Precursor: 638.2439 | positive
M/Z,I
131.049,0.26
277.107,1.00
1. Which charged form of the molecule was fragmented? [M+NH4]+
2. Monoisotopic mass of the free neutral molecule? 620.2105
3. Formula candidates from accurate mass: C30H36O14 (-0.7 ppm), C22H39F2N4O10PS (+1.3 ppm), C34H36O9S (+3.3 ppm), C26H35F3N4O8S (-4.3 ppm); 445 CHNOPSFCl formulas within 5 ppm
4. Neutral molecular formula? C30H36O14
5. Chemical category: Lipids and lipid-like molecules > Prenol lipids > Terpene glycosides
6. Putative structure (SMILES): CC1=CC(=O)C2(OC3OC(C)C(O)C(OC(=O)C=Cc4ccccc4)C3O)C=COC(OC3OC(CO)C(O)C(O)C3O)C12
7. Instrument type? Orbitrap ID-X
8. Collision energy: NCE 15
